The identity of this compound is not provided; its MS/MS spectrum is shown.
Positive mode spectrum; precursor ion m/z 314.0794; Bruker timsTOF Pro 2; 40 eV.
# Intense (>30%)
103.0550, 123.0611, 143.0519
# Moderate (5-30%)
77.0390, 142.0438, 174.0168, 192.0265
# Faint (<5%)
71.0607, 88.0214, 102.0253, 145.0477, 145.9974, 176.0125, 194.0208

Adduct [M+H]+ -> M = 314.0794 - 1.0073 = 313.0721 Da
10 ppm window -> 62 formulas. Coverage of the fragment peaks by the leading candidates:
C13H16FN3OS2 +0.8 ppm, 99%
C10H17F2N3O2S2 -2.9 ppm, 100%
C8H11F4N7S -3.7 ppm, 99%
C10H14F3N3O3S +4.2 ppm, 100%
Product-ion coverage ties C13H16FN3OS2 with C10H17F2N3O2S2; formula assigned as C13H16FN3OS2 (+0.8 ppm, RDBE 7).
Observed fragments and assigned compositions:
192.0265 C5H10N3OS2+, loss of C8H7F
145.0477 C7H10FS+, loss of C6H7N3OS
142.0438 C5H8N3S+, loss of C8H9FOS
123.0611 C8H8F+, loss of C5H9N3OS2
77.0390 C6H5+, loss of C7H12FN3OS2; phenyl
Which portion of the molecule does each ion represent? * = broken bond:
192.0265 *S(=O)Cc1nsc(N(C)C)n1
142.0438 *Cc1nsc(N(C)C)n1
123.0611 *C(C)c1ccccc1F
77.0390 *c1ccccc1*
Solution: 3-{[1-(2-fluorophenyl)ethanesulfinyl]methyl}-N,N-dimethyl-1,2,4-thiadiazol-5-amine (C13H16FN3OS2), SMILES CC(c1ccccc1F)S(=O)Cc1nsc(N(C)C)n1.
Stereochemical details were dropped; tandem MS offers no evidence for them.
